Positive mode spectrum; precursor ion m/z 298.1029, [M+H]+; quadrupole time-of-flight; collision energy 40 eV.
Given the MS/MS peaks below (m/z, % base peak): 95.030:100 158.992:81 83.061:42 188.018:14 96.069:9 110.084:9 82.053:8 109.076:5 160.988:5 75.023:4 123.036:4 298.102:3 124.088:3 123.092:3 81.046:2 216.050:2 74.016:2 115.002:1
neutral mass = 297.0947
precursor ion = C13H17FN3O2S+
fragments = 188.018 C7H7FNO2S+; 158.992 C6H4FO2S+; 110.084 C6H10N2+; 109.076 C6H9N2+; 96.069 C5H8N2+; 95.030 C6H4F+; 83.061 C4H7N2+; 82.053 C4H6N2+
formula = C13H16FN3O2S
smiles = Cc1nccn1CCCNS(=O)(=O)c1cccc(F)c1
